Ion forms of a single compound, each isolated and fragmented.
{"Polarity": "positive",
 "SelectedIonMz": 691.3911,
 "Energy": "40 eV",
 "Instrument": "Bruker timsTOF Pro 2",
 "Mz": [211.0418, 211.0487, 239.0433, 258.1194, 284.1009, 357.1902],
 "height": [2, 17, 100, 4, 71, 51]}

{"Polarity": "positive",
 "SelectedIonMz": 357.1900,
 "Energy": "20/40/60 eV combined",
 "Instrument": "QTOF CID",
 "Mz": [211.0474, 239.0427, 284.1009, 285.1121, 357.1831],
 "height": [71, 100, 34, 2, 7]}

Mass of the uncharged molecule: 334.2009 from 691.3911 as [2M+Na]+, 334.2008 from 357.1900 as [M+Na]+.
Formula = C17H26N4O3
Fragments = from the [2M+Na]+ precursor, 357.1902 C17H26N4NaO3+, 284.1009 C13H15N3NaO3+, 239.0433 C11H8N2NaO3+, 211.0487 C10H8N2NaO2+
Name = N,N-dimethyl-2-[(2-{[(2-methylpropyl)carbamoyl]amino}-2-oxoethyl)amino]-2-phenylacetamide
Smiles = C(=O)(C(NCC(=O)NC(=O)NCC(C)C)c1ccccc1)N(C)C
